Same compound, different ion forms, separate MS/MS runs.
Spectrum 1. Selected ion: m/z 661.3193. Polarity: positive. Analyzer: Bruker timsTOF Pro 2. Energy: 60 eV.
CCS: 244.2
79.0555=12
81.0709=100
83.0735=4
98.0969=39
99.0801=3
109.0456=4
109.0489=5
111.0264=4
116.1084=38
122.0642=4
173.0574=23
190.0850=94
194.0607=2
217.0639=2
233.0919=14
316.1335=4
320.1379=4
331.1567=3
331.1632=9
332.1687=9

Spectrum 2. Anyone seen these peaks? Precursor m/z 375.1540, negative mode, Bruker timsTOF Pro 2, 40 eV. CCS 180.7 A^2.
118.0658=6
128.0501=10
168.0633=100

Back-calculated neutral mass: 330.1560 from 661.3193 as [2M+H]+, 330.1558 from 375.1540 as [M+HCOO]-.
What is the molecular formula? C16H21F3N2O2
Assign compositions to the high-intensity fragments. from the [2M+H]+ precursor, 331.1632 C16H22F3N2O2+; 173.0574 C9H8F3+; 116.1084 C6H14NO+; 98.0969 C6H12N+; 81.0709 C6H9+
Output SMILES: CC1(C)C(O)CC1NC(=O)NC(Cc1ccccc1)C(F)(F)F
Name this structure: 3-(3-hydroxy-2,2-dimethylcyclobutyl)-1-(1,1,1-trifluoro-3-phenylpropan-2-yl)urea
